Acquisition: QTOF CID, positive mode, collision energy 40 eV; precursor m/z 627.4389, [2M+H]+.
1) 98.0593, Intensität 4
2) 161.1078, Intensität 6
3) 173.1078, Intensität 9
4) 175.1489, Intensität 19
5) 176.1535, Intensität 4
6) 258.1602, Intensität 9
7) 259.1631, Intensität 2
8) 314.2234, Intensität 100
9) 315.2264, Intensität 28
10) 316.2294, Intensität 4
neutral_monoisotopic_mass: 313.2154. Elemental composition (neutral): C19H27N3O. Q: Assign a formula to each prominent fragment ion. 314.2234 C19H28N3O+; 258.1602 C15H20N3O+; 175.1489 C13H19+; 173.1078 C11H13N2+; 161.1078 C10H13N2+. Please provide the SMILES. Cc1cc(C(C)(C)C)cc(C)c1Cc1noc(C2CCNC2)n1.
